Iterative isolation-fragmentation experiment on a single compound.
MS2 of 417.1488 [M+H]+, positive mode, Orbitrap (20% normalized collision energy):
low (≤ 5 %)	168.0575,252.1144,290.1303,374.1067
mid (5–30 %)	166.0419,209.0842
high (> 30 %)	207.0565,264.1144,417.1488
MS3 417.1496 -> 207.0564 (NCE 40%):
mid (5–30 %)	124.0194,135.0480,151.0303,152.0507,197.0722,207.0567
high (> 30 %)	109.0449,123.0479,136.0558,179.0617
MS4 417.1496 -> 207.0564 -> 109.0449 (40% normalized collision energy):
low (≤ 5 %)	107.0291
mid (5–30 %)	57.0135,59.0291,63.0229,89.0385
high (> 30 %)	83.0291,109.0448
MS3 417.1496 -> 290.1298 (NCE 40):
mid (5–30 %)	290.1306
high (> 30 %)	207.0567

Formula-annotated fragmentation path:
C21H23ClFN4O2+ -(C11H15ClN2)-> C10H8FN2O2+
C21H23ClFN4O2+ -(C6H6ClN)-> C15H17FN3O2+
Formula:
C21H22ClFN4O2
Please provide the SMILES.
C1CN(C(=O)c2cc(N3CCNC3=O)ccc2F)CCCN1c1ccccc1Cl
